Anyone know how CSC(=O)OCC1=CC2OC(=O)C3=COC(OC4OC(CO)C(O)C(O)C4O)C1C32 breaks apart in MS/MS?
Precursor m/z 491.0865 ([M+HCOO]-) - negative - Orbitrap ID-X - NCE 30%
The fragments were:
{44.9978, 0.180} = CHO2-|{46.9957, 0.022} = CH3S-|
{59.0135, 0.070} = C2H3O2-|{67.0185, 0.058} = C4H3O-|
{89.0241, 0.025} = C3H5O3-|{101.0242, 0.022} = C4H5O3-|
{119.0500, 0.032} = C8H7O-|{147.0450, 1.000} = C9H7O2-|
{165.0554, 0.039} = C9H9O3-|{177.0377, 0.032} = C10H9OS-|
{191.0347, 0.135} = C10H7O4-|{195.0480, 0.029} = C10H11O2S-
